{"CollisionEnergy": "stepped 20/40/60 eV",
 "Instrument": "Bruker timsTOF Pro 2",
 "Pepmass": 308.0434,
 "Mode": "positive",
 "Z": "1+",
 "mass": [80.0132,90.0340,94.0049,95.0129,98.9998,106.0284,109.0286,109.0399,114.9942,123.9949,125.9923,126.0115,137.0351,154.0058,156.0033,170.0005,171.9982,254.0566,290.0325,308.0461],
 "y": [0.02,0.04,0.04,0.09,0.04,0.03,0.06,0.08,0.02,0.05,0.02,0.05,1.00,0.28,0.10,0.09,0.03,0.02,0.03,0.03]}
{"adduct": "[M+H]+", "formula": "C13H10ClN3O4", "smiles": "Cn1nc(C(=O)Nc2cc(C(=O)O)ccc2Cl)ccc1=O", "name": "4-chloro-3-(1-methyl-6-oxo-1,6-dihydropyridazine-3-amido)benzoic acid"}
